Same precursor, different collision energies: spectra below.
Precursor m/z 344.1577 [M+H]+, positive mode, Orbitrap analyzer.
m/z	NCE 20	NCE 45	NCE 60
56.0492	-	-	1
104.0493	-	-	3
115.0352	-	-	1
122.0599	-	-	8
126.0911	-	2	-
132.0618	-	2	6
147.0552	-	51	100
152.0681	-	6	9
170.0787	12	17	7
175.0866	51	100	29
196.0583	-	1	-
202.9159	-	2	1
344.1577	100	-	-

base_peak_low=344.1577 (C16H21F3N3O2+); base_peak_high=147.0552 (C8H7N2O+)
Which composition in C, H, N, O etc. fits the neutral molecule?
C16H20F3N3O2
Best-matching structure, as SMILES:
N1(C(=O)Nc2ccc(C3CCC3)cn2)CCC(O)(C(F)(F)F)CC1
